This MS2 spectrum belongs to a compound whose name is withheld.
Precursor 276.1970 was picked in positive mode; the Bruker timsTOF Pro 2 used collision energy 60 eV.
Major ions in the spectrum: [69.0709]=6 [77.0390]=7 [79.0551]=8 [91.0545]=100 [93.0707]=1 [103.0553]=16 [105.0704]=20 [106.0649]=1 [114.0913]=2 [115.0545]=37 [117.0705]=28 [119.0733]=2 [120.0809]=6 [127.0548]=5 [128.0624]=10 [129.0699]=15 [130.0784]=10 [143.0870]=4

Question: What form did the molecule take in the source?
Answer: [M+H]+
Question: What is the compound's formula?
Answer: C17H25NO2
Question: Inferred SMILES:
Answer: CC(O)CC(CNC(=O)C1CCCC1)c1ccccc1
